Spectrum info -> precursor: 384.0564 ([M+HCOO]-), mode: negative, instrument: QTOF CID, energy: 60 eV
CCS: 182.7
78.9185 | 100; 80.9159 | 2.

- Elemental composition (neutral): C14H18BrN3O2
- Which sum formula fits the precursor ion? C15H19BrN3O4-
- Annotated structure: Cc1cc(Br)ccc1CC(=O)NC1CCN(C(N)=O)C1
